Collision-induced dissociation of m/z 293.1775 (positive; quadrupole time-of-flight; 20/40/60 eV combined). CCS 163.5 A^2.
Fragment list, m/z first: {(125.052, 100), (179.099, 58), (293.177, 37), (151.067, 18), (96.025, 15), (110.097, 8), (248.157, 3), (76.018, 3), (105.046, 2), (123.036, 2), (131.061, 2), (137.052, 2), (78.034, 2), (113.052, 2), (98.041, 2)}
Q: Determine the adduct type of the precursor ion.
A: [M+H]+
Q: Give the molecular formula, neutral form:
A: C15H21FN4O
Q: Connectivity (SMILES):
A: NC(=O)C1CCCN1C1CCN(c2ncccc2F)CC1
